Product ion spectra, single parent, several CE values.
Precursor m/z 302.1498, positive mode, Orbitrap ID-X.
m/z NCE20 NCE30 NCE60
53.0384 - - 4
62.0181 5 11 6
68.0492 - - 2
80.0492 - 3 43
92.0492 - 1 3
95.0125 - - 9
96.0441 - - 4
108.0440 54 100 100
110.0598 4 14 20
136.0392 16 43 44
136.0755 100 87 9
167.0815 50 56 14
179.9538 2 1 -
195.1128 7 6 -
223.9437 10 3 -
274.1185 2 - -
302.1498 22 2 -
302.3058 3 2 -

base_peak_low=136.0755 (C8H10NO+); base_peak_high=108.0440 (C6H6NO+)
Adduct	[M+H]+
Fragments	167.0815 C8H11N2O2+; 136.0755 C8H10NO+; 136.0392 C7H6NO2+; 110.0598 C6H8NO+; 108.0440 C6H6NO+; 80.0492 C5H6N+
Formula	C16H19N3O3
Smiles	n1cccc(CN(C)C(=O)c2ccc(OC)nc2)c1OCC
Name	N-[(2-ETHOXYPYRIDIN-3-YL)METHYL]-6-METHOXY-N-METHYLPYRIDINE-3-CARBOXAMIDE
